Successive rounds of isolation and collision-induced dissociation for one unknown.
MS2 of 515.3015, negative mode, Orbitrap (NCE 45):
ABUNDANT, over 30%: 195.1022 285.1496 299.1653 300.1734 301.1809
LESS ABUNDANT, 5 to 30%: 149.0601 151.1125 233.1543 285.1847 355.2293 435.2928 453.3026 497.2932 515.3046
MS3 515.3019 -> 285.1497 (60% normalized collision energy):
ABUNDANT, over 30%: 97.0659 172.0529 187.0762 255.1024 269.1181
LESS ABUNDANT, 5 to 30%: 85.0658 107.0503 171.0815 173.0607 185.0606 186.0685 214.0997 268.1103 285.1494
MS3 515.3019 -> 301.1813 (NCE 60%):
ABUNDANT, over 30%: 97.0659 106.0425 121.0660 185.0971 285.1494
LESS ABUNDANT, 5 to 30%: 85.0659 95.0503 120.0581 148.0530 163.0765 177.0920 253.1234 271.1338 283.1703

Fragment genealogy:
C30H43O7- -(C12H22O4)-> C18H21O3-
C30H43O7- -(C11H18O4)-> C19H25O3-
{"adduct": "[M-H]-", "formula": "C30H44O7", "class": "Lipids and lipid-like molecules > Prenol lipids > Triterpenoids", "np_class": "Terpenoids > Triterpenoids > Lanostane, Tirucallane and Euphane triterpenoids", "smiles": "CC(CC(=O)CC(C)C1CC(O)C2(C)C3=C(C(=O)CC12C)C1(C)CCC(=O)C(C)(C)C1CC3O)C(=O)O", "name": "Ganoderic acid A", "reported_from": "Ganoderma lucidum, Ganoderma sinense"}
